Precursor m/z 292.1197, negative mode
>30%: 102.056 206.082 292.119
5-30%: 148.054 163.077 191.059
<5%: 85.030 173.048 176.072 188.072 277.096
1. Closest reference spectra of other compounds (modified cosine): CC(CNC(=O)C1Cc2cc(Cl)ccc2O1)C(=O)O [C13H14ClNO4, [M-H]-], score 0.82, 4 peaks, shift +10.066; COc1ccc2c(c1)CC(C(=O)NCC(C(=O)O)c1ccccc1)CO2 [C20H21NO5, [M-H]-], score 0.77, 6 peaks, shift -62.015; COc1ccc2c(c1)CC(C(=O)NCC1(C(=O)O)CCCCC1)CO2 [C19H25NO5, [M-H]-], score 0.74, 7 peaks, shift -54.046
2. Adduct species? [M-H]-
3. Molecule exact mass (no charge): 293.1263
4. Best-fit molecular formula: C15H19NO5
5. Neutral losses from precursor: CH3 (a methyl radical) to 277.096
6. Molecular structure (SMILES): COc1ccc2c(c1)CC(C(=O)NCC(C)C(=O)O)CO2
7. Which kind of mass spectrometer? Bruker timsTOF Pro 2
8. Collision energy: 20 eV
9. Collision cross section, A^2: 173.9
